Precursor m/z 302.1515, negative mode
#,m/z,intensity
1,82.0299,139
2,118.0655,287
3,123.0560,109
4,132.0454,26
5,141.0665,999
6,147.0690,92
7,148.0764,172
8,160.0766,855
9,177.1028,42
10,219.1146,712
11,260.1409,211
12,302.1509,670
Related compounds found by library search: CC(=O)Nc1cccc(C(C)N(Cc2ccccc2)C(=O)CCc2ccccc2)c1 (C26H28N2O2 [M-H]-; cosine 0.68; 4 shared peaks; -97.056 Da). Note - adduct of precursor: [M-H]-. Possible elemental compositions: C11H24F3N3OS (-1.5 ppm), C16H21N3O3 (+1.6 ppm), C12H25F3NO2P (+4.2 ppm), C16H24ClF2N (+7.4 ppm); 20 CHNOPSFCl formulas within 10 ppm. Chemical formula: C16H21N3O3. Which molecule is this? N-[2-(4-acetamidophenyl)ethyl]-2-(5-oxopyrrolidin-2-yl)acetamide. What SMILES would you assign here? CC(=O)Nc1ccc(CCNC(=O)CC2CCC(=O)N2)cc1. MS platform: Bruker timsTOF Pro 2. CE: stepped 20/40/60 eV. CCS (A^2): 169.3.
